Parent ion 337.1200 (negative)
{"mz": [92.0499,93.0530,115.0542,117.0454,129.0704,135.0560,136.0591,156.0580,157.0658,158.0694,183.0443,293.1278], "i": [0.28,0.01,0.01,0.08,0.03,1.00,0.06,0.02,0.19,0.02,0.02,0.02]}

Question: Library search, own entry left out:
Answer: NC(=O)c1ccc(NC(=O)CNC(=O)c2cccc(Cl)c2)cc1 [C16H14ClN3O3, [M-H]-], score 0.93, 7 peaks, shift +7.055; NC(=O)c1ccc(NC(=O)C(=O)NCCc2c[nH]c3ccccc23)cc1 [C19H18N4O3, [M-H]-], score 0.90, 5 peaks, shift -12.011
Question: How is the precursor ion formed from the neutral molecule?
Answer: [M-H]-
Question: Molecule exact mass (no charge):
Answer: 338.1267
Question: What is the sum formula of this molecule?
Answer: C19H18N2O4
Question: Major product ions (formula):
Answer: 157.0658 C11H9O-, 135.0560 C7H7N2O-, 117.0454 C7H5N2-, 92.0499 C6H6N-
Question: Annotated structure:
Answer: NC(=O)c1ccc(NC(=O)CC2(C(=O)O)Cc3ccccc3C2)cc1
Question: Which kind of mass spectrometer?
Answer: Bruker timsTOF Pro 2
Question: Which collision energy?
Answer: 40 eV
Question: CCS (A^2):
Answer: 185.4
